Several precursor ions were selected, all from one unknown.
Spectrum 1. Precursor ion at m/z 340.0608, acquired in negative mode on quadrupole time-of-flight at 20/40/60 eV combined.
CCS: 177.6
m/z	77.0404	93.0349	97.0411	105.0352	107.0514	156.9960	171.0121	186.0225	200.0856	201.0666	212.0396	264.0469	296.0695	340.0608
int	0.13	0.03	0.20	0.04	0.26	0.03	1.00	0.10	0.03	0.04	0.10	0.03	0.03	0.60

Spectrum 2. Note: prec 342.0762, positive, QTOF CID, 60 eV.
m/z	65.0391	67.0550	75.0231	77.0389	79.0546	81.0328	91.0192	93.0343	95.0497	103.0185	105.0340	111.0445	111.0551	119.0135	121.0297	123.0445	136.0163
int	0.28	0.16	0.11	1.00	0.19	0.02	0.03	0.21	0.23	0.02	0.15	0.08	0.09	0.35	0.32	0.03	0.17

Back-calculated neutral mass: 341.0681 from 340.0608 as [M-H]-, 341.0689 from 342.0762 as [M+H]+.
Q: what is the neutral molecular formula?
C13H15N3O6S
What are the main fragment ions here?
from the [M+H]+ precursor, 121.0297 C7H5O2+; 119.0135 C7H3O2+; 95.0497 C6H7O+; 93.0343 C6H5O+; 77.0389 C6H5+
Which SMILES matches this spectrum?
O(C)c1cc(C(=O)O)ccc1S(=O)(=O)NCCc1nc(C)no1
